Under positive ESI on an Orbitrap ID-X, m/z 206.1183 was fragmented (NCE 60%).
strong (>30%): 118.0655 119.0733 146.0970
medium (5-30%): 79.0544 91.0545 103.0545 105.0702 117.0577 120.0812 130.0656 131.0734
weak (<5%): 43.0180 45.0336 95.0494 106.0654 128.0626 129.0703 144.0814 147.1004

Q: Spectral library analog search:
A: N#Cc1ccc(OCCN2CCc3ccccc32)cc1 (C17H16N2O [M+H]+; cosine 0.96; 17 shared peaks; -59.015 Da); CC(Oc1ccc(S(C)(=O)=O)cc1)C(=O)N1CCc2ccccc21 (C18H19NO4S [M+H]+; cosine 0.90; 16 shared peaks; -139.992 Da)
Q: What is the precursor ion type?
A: [M+H]+
Q: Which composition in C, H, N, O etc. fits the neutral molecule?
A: C12H15NO2
Q: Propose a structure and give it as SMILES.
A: CC(CC(=O)O)N1CCc2ccccc21
